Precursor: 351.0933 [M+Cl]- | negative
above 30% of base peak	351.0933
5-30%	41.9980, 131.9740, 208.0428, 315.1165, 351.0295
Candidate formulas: C14H24ClF3S (-0.1 ppm), C12H21ClN6S (+0.6 ppm), C14H18F2N2O4 (+1.4 ppm), C17H20N2O2S (-2.1 ppm); 27 CHNOPSFCl formulas within 5 ppm. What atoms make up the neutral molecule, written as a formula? C17H20N2O2S. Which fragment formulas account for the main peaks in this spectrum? 315.1165 C17H19N2O2S-, 208.0428 C10H10NO2S-, 41.9980 CNO-. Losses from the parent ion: ClH (hydrogen chloride) to 315.1165. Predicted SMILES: CSc1ccc(C(O)CNC(=O)Nc2ccccc2C)cc1. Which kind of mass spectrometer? Orbitrap ID-X. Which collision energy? merged NCE 15/20/60.
